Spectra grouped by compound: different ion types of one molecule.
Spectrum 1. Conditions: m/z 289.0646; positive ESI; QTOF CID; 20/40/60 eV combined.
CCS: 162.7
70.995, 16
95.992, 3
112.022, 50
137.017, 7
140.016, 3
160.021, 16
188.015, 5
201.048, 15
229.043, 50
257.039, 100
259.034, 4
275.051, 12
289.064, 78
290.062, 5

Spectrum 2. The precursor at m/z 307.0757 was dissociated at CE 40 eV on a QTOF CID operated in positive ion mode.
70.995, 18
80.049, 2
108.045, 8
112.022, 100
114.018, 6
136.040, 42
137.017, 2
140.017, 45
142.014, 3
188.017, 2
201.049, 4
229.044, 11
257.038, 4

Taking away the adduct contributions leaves 306.0679 from 289.0646 as [M+H-H2O]+, 306.0684 from 307.0757 as [M+H]+.
Question: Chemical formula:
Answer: C14H14N2O4S
Question: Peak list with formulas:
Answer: from the [M+H]+ precursor, 229.044 C12H9N2OS+; 140.017 C6H6NOS+; 136.040 C7H6NO2+; 112.022 C5H6NS+; 108.045 C6H6NO+
Question: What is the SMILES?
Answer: COC(=O)c1cccc(NC(=O)Cc2csc(C)n2)c1O
Question: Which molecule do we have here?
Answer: methyl 2-hydroxy-3-[2-(2-methyl-1,3-thiazol-4-yl)acetamido]benzoate
